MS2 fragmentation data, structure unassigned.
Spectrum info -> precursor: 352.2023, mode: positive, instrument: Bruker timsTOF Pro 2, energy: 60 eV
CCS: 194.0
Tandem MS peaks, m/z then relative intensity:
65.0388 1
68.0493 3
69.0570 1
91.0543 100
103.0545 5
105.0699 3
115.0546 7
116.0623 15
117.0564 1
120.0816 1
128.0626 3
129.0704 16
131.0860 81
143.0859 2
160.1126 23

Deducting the [M+H]+ adduct from the precursor gives 352.2023 - 1.0073 = 351.1950 Da.
Candidate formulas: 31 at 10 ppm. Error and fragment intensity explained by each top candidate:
C14H25N9S -1.0 ppm, 98%
C21H25N3O2 +1.0 ppm, 98%
C17H21N9 +8.6 ppm, 98%
Both C21H25N3O2 and C17H21N9 annotate the same product ions, yet the formula is C21H25N3O2 (+1.0 ppm, RDBE 11).
So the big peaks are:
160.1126 C11H14N+, loss of C10H12N2O2
131.0860 C10H11+, loss of C11H15N3O2
129.0704 C10H9+, loss of C11H17N3O2
116.0623 C9H8+, loss of C12H18N3O2
115.0546 C9H7+, loss of C12H19N3O2
103.0545 C8H7+, loss of C13H19N3O2
91.0543 C7H7+, loss of C14H19N3O2; benzyl/tropylium
What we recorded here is N-methyl-2-phenyl-2-[2-(3-phenylpyrrolidin-1-yl)acetamido]acetamide, with formula C21H25N3O2 and SMILES CNC(=O)C(NC(=O)CN1CCC(c2ccccc2)C1)c1ccccc1.
